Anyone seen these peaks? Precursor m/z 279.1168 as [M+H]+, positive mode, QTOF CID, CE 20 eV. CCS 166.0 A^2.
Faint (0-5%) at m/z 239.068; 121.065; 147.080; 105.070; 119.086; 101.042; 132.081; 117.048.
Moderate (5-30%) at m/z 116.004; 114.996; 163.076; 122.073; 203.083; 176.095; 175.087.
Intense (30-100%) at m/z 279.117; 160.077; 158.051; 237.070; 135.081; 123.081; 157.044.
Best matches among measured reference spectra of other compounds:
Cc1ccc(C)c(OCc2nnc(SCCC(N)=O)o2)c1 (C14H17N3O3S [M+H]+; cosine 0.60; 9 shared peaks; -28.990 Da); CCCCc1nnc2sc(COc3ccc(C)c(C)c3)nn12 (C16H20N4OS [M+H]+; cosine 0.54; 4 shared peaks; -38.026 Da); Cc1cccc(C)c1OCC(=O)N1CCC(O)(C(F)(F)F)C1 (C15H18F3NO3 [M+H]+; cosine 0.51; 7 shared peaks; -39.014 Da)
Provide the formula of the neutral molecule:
C14H18N2O2S
Precursor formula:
C14H19N2O2S+
Exercise: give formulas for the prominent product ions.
237.070 C11H13N2O2S+, 158.051 C6H10N2OS+, 135.081 C9H11O+
Please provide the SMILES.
CCCSc1nnc(COc2cc(C)ccc2C)o1
